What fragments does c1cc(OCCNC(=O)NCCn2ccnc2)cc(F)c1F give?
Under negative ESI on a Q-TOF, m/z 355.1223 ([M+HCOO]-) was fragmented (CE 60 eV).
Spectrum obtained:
129.015:100[C6H3F2O-] 109.009:6[C6H2FO-] 89.003:13[C6HO-]
